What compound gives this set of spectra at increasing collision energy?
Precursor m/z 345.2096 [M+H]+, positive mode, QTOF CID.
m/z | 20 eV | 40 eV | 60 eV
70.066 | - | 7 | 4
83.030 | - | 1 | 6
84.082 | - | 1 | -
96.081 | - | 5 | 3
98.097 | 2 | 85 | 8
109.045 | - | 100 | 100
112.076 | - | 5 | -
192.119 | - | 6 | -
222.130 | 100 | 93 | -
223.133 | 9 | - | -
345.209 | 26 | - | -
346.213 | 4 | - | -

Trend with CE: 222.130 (C13H17FNO+) dominant early, 109.045 (C7H6F+) dominant late.
Which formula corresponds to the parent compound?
C19H25FN4O
SMILES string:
Cc1nnc(CN2CCCC(OCc3ccccc3F)C2)n1C1CC1
